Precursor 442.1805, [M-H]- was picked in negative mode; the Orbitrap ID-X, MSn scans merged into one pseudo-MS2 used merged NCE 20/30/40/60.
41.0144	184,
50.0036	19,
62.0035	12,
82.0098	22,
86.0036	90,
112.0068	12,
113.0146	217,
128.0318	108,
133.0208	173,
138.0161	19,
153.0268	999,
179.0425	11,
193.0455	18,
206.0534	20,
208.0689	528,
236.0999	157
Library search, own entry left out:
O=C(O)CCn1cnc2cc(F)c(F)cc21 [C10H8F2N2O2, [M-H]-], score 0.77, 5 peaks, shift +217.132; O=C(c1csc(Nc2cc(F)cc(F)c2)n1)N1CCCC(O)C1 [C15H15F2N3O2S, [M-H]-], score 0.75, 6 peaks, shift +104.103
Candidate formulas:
C21H23F2N7O2 (-0.8 ppm), C15H31ClFN7O3S (-0.9 ppm), C21H31FNO6P (+1.1 ppm); 81 CHNOPSFCl formulas within 5 ppm
Which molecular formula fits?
C21H23F2N7O2
Elemental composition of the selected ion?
C21H22F2N7O2-
The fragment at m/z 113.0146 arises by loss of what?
C14H21F2N5O2
Candidate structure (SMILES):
CCOc1ccccc1NC(=O)N1CCN(Cc2nnnn2-c2ccc(F)c(F)c2)CC1
